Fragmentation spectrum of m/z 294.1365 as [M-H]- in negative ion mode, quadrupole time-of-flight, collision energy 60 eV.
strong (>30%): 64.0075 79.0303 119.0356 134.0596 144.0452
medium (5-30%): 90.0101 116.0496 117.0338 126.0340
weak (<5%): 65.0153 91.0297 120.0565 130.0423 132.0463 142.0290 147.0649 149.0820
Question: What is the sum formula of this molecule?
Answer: C16H17N5O
Question: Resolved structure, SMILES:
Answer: C(C)c1nn(C)c2[nH]nc(NC(=O)C3Cc4ccccc43)c12
